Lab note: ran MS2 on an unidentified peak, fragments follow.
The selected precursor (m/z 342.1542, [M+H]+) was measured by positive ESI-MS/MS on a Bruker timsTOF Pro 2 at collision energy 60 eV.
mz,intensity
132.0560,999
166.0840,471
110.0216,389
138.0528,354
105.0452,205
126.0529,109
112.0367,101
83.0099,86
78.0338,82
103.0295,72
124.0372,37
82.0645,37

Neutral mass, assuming [M+H]+: 342.1542 - 1.0073 = 341.1469 Da.
The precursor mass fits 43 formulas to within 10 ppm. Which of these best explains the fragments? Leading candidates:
C15H18F3N5O +1.7 ppm, 100%
C11H20N9O2P -2.4 ppm, 100%
C12H20ClN9O -3.0 ppm, 100%
C17H19N5O3 -5.5 ppm, 100%
C12H19N7O5 +6.3 ppm, 100%
Coverage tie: C15H18F3N5O and C17H19N5O3. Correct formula C15H18F3N5O, mass error +1.7 ppm, RDBE 8.
How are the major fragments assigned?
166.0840 C7H11F3N+, loss of C8H8N4O
138.0528 C5H7F3N+, loss of C10H12N4O
132.0560 C7H6N3+, loss of C8H13F3N2O
110.0216 C3H3F3N+, loss of C12H16N4O
105.0452 C6H5N2+, loss of C9H14F3N3O
Explained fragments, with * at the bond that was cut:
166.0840 *C1CCCN(CC(F)(F)F)C1
132.0560 *Cc1nc2cccnc2[nH]1
Verdict: O=C(NCc1nc2cccnc2[nH]1)C1CCCN(CC(F)(F)F)C1 (formula C15H18F3N5O).
